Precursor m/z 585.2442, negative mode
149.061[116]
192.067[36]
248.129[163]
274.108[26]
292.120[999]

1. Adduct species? [2M-H]-
2. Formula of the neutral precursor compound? C15H19NO5
3. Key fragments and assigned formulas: 292.120 C15H18NO5-; 248.129 C14H18NO3-; 192.067 C10H10NO3-; 149.061 C9H9O2-
4. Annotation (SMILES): CC(CNC(=O)c1ccc2c(c1)OCCCO2)CC(=O)O
5. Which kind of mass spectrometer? Bruker timsTOF Pro 2
6. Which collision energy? stepped 20/40/60 eV
7. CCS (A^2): 227.1
